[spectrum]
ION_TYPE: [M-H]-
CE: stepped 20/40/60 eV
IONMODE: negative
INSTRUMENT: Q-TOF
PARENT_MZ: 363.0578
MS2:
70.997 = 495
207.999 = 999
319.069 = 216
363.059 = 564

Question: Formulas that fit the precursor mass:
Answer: C17H17ClN2O3S (+0.6 ppm), C14H12N4O8 (-1.2 ppm), C10H22ClN2O6PS (+7.2 ppm), C21H17O2PS (-9.9 ppm); 154 CHNOPSFCl formulas within 10 ppm
Question: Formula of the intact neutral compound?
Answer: C17H17ClN2O3S
Question: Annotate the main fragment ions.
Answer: 319.069 C16H16ClN2OS-; 207.999 C10H7ClNS-
Question: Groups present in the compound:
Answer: carboxylic acid; amide; benzene ring; piperidine; thiazole; aryl chloride
Question: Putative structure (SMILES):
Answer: Cc1nc(-c2ccc(Cl)cc2)sc1C(=O)N1CCCC(C(=O)O)C1
Question: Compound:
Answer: 1-[2-(4-chlorophenyl)-4-methyl-1,3-thiazole-5-carbonyl]piperidine-3-carboxylic acid
